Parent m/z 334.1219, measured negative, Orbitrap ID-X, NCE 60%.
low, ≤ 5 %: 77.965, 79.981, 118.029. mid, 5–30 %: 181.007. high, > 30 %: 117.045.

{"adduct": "[M-H]-", "candidate_formulas": "C12H25F3NO2PS (-1.2 ppm), C14H23FNO5P (-1.8 ppm), C15H23ClFNO4 (-2.4 ppm), C16H21N3O3S (-3.5 ppm); 29 CHNOPSFCl formulas within 5 ppm", "formula": "C16H21N3O3S", "fragments": "181.007 C7H5N2O2S-; 77.965 NO2S-", "name": "1-(3-cyanobenzenesulfonyl)-3-(2-ethylcyclohexyl)urea", "smiles": "CCC1CCCCC1NC(=O)NS(=O)(=O)c1cccc(C#N)c1"}
